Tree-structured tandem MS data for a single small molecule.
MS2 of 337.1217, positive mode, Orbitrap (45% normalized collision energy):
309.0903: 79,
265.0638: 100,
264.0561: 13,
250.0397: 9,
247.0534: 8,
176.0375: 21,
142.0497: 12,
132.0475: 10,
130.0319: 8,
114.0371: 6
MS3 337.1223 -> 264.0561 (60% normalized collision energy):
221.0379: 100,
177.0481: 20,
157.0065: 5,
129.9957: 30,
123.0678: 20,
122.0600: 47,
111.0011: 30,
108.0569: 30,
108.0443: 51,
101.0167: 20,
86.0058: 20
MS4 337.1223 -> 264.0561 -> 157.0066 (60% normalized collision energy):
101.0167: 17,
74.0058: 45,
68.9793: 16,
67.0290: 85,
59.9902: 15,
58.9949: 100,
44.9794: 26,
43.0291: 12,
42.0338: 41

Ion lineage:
C16H21N2O4S+ -(C4H9O)-> C12H12N2O3S+
adduct: [M+H]+
formula: C16H20N2O4S
name: ethyl 3-(2-hydroxyethyl)-2-[(4-methoxyphenyl)imino]-4-methyl-2,3-dihydro-1,3-thiazole-5-carboxylate
smiles: CCOC(=O)c1sc(=Nc2ccc(OC)cc2)n(CCO)c1C
